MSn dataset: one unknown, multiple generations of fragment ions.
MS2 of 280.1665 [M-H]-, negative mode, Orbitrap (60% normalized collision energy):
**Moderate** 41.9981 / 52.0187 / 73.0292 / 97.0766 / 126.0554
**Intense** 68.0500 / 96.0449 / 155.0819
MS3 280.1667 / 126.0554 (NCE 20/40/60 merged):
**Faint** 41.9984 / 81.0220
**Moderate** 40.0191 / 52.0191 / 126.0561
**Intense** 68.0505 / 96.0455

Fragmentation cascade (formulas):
C14H22N3O3-, minus C8H14N2O gives C6H8NO2-
Elemental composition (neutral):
C14H23N3O3
Structure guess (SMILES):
C1CCCCC1NC(=O)N1CCC2(CC1)NC(=O)CO2
